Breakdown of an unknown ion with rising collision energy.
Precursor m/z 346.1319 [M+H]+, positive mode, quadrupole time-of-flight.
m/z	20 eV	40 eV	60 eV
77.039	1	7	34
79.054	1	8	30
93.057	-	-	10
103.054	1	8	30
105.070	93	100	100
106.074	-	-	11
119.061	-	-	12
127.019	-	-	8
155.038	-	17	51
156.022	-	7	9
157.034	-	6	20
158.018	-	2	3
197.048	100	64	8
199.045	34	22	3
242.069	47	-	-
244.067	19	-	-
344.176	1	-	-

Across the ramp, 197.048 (C9H10ClN2O+) is the base peak at the low end and 105.070 (C8H9+) at the high end.
- Can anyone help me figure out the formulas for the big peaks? 242.069 C10H13ClN3O2+, 197.048 C9H10ClN2O+, 155.038 C7H8ClN2+, 119.061 C7H7N2+, 105.070 C8H9+, 103.054 C8H7+, 79.054 C6H7+, 77.039 C6H5+
- Formula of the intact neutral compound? C18H20ClN3O2
- Enter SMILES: N(CC(=O)NC(C)c1ccccc1)c1ccc(NC(C)=O)cc1Cl
- Exam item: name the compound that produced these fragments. 2-[(2-chloro-4-acetamidophenyl)amino]-N-(1-phenylethyl)acetamide
